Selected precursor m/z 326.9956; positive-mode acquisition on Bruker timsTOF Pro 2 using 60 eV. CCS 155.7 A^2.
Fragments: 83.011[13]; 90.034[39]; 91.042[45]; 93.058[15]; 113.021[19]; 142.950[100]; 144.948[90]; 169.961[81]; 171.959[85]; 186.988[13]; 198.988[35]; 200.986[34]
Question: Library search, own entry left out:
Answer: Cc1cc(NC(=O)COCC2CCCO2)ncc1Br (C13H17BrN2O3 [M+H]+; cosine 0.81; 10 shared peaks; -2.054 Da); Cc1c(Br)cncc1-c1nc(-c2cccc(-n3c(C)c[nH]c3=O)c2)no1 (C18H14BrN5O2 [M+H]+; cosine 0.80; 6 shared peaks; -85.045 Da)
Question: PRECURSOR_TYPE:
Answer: [M+H]+
Question: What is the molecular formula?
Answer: C10H10BrF3N2O2
Question: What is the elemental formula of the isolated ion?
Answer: C10H11BrF3N2O2+
Question: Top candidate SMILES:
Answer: Cc1nc(NC(=O)COCC(F)(F)F)ccc1Br
